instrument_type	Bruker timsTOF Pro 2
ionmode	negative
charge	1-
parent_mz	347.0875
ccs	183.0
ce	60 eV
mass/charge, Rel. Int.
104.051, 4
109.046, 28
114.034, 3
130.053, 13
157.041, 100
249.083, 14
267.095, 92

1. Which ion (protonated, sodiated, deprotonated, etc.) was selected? [M-H]-
2. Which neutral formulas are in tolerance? C17H17FN2O3S (+1.1 ppm), C19H18ClFO3 (+5.5 ppm), C12H15ClF2N6O2 (+10.0 ppm); 109 CHNOPSFCl formulas within 10 ppm
3. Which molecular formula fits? C17H17FN2O3S
4. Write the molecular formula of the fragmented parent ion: C17H16FN2O3S-
5. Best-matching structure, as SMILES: Cc1cc(C(=O)Nc2cccc3c2CCN3S(C)(=O)=O)ccc1F
6. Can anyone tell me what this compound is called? 4-fluoro-N-(1-methanesulfonyl-2,3-dihydro-1H-indol-4-yl)-3-methylbenzamide
